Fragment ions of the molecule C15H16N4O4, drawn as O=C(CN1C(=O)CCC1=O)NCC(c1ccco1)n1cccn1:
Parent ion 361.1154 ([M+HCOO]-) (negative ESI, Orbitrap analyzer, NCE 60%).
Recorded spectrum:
41.9980:7[CNO-] 44.9977:100 67.0295:46[C3H3N2-] 98.0241:4[C4H4NO2-] 111.0557:2[C5H7N2O-] 137.0350:12[C6H5N2O2-] 155.0453:3[C6H7N2O3-]
